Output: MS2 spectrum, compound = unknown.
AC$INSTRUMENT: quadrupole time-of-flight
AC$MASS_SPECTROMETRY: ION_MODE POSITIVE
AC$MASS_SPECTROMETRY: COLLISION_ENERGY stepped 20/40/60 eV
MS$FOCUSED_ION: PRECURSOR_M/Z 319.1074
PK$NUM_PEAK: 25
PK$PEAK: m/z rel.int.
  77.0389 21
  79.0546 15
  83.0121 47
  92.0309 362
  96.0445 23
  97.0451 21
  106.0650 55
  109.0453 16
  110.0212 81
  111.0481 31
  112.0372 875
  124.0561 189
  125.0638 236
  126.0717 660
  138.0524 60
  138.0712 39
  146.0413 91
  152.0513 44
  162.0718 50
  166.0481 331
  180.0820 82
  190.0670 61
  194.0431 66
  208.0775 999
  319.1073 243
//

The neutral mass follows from [M+H]+ as 319.1074 - 1.0073 = 318.1001 Da.
Elemental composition C14H14F4N2O2 (+3.1 ppm, RDBE 7), picked from 71 formulas within 10 ppm.
Fragment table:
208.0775 C11H11FNO2+, loss of C3H4F3N
166.0481 C6H7F3NO+, loss of C8H8FNO
126.0717 C7H9FN+, loss of C7H6F3NO2
125.0638 C7H8FN+, loss of C7H7F3NO2
124.0561 C7H7FN+, loss of C7H8F3NO2
112.0372 C3H5F3N+, loss of C11H10FNO2
92.0309 C3H4F2N+, loss of C11H11F2NO2
Fragmentation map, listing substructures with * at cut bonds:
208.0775 *C(=O)CC(*)C(=O)Nc1ccc(C)cc1F
166.0481 *C1CC(=O)N(CC(F)(F)F)C1
126.0717 *Nc1ccc(C)cc1F
125.0638 *Nc1ccc(C)cc1F
Which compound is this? N-(2-fluoro-4-methylphenyl)-5-oxo-1-(2,2,2-trifluoroethyl)pyrrolidine-3-carboxamide, C14H14F4N2O2, SMILES c1cc(C)cc(F)c1NC(=O)C1CC(=O)N(CC(F)(F)F)C1.
